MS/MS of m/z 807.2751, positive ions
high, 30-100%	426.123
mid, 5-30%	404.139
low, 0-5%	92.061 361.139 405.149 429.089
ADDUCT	[2M+H]+
FORMULA	C23H18FN3O3
SMILES	O=C(NCc1ccccc1)c1cccc(OCc2nc(-c3ccc(F)cc3)no2)c1
INSTRUMENT	Bruker timsTOF Pro 2
COLLISION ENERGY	20/40/60 eV combined
CCS	263.0
